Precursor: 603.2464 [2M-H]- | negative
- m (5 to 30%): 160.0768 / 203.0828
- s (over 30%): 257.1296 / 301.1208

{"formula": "C16H18N2O4", "fragments": "301.1208 C16H17N2O4-; 257.1296 C15H17N2O2-; 203.0828 C11H11N2O2-; 160.0768 C10H10NO-", "smiles": "C1CCC(=O)N1c1cccc(C(=O)N2CCC(C(=O)O)C2)c1", "name": "1-[3-(2-oxopyrrolidin-1-yl)benzoyl]pyrrolidine-3-carboxylic acid", "instrument": "Bruker timsTOF Pro 2", "collision_energy": "60 eV", "ccs": "232.6"}
